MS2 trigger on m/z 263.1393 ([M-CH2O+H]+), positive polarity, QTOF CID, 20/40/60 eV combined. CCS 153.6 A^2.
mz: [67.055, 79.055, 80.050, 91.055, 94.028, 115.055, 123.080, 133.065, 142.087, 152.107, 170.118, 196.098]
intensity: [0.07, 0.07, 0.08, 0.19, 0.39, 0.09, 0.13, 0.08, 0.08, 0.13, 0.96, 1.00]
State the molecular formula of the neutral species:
C15H20N2O4
SMILES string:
O=C(O)C1CCC(C2CCN(C(=O)c3ccc[nH]3)CC2)O1
